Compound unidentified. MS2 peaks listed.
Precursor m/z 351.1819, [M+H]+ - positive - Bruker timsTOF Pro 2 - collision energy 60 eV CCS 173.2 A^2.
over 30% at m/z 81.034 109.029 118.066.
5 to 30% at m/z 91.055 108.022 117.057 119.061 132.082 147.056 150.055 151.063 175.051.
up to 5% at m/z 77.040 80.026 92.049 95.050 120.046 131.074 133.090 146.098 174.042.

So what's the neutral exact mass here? 350.1743. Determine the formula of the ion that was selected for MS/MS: C20H23N4O2+. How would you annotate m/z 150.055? C8H8NO2+. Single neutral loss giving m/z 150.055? C12H15N3. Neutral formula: C20H22N4O2. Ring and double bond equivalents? 12. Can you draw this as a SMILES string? CC1Cc2ccccc2N1Cc1occc1C(=O)NCCn1ccnc1.
